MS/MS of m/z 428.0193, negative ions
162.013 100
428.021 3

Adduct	[M-H]-
Formula	C18H16BrN5OS
Fragments	162.013 C7H4N3S-
Smiles	O=C(NC1CCN(c2ccccc2Br)C1)c1cnc(-c2ncccn2)s1
Instrument	Bruker timsTOF Pro 2
Collision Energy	20/40/60 eV combined
Ccs	199.5
